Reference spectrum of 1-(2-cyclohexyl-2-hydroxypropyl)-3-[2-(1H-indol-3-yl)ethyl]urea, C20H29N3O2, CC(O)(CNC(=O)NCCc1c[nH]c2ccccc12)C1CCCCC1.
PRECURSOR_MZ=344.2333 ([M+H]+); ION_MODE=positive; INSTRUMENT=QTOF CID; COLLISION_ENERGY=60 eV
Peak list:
81.070 ... 8 C6H9+
115.055 ... 9 C9H7+
117.071 ... 19
127.055 ... 9 C10H7+
132.082 ... 5 C9H10N+
143.074 ... 19 C10H9N+
144.082 ... 100 C10H10N+
